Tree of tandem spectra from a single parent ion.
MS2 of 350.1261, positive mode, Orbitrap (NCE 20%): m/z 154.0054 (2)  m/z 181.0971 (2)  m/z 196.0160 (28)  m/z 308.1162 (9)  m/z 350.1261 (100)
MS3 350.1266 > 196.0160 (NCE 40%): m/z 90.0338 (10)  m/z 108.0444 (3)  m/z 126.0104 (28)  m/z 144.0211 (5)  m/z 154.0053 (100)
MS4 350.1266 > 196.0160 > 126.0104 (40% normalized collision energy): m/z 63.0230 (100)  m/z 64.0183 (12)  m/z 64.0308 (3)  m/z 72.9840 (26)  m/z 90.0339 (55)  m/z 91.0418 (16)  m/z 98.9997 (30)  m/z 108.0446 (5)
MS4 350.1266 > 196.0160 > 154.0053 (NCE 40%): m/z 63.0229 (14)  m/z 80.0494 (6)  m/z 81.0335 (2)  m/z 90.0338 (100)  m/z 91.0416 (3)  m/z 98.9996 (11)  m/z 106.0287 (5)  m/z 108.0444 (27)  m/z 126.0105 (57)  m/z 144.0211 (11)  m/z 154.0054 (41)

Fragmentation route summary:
C17H21ClN3O3+ -(C8H14N2O)-> C9H7ClNO2+ -(C3H2O2)-> C6H5ClN+
C17H21ClN3O3+ -(C8H14N2O)-> C9H7ClNO2+ -(C2H2O)-> C7H5ClNO+
{"adduct": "[M+H]+", "formula": "C17H20ClN3O3", "smiles": "CC(=O)Nc1ccc(C(=O)N2CCC3(CC2)CNC(=O)C3)cc1Cl"}
